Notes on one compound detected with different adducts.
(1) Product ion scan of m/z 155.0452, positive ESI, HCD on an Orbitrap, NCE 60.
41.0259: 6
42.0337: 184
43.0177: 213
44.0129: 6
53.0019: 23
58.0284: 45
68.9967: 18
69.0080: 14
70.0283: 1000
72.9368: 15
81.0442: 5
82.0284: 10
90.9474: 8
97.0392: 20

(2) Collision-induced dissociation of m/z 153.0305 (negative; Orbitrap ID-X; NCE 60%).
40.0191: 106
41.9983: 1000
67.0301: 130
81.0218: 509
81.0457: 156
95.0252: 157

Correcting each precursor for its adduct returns 154.0379 from 155.0452 as [M+H]+; 154.0378 from 153.0305 as [M-H]-.
Which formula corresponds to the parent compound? C6H6N2O3. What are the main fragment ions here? from the [M-H]- precursor, 95.0252 C4H3N2O-; 81.0457 C4H5N2-; 67.0301 C3H3N2-; 41.9983 CNO-. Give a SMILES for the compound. O=C(O)Cn1cnccc1=O.
